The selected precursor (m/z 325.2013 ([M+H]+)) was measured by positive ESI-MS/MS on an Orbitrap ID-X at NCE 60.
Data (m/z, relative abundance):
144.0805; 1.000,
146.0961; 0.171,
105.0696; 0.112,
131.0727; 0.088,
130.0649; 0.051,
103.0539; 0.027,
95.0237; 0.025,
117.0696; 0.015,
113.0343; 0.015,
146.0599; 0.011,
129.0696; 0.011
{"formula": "C19H24N4O", "smiles": "CN1Cc2ccccc2C(NC(=O)c2ccnn2C2CCCC2)C1"}
